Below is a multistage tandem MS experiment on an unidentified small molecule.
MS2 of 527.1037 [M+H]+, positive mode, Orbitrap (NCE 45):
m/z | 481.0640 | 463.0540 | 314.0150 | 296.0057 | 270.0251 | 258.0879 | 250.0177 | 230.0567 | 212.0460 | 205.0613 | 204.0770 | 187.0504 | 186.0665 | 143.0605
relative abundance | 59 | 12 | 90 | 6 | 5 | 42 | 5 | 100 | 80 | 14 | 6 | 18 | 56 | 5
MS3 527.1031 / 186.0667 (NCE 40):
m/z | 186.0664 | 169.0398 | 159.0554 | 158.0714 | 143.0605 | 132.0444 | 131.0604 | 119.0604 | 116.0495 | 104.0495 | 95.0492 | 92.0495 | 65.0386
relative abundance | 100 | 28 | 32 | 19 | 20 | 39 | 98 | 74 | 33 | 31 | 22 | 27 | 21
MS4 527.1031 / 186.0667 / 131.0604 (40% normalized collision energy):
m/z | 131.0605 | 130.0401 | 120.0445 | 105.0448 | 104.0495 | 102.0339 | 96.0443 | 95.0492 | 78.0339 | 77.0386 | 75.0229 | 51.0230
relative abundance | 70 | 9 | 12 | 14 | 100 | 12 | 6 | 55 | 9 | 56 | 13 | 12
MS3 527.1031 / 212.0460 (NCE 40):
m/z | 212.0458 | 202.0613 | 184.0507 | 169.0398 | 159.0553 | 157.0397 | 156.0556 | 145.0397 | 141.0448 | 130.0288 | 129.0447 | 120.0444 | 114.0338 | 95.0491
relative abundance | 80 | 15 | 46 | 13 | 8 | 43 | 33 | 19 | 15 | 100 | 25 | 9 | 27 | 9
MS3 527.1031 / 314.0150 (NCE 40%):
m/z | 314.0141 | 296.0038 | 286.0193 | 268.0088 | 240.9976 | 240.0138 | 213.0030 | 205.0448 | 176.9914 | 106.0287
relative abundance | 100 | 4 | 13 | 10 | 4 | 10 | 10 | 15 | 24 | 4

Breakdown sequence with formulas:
C24H18ClF2N6O4+, minus C14H10ClF2N3O3 gives C10H8N3O+, minus C2HNO gives C8H7N2+
C24H18ClF2N6O4+, minus C13H12ClF2N3O2 gives C11H6N3O2+
1. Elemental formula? C24H17ClF2N6O4
2. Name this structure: Mycro3
3. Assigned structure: C(C)OC(=O)c1cnn(-c2ccccc2)c1NC(=O)c1cc2nc(-c3ccco3)cc(C(F)(F)Cl)n2n1
